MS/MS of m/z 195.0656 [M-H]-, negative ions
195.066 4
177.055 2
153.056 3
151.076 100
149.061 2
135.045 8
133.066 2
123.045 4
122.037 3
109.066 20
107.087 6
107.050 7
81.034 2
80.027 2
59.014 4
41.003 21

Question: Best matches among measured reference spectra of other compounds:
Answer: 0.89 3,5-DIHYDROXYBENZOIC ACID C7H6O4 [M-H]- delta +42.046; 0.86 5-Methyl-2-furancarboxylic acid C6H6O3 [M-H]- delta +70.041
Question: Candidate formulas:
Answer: C5H13ClN4O2 (+0.9 ppm), C8H14F2OS (-2.4 ppm), C11H13FS (+3.5 ppm), C10H12O4 (-3.5 ppm)
Question: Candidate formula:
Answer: C10H12O4
Question: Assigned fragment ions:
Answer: 151.076 C9H11O2-, 109.066 C7H9O-, 41.003 C2HO-
Question: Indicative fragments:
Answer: 59.014 = acetate or sugar cross-ring ion
Question: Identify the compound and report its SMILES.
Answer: Cc1oc(=O)ccc1CCCC(=O)O
Question: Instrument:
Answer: Orbitrap ID-X, MSn scans merged into one pseudo-MS2
Question: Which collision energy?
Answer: NCE 20/30/40/60 merged
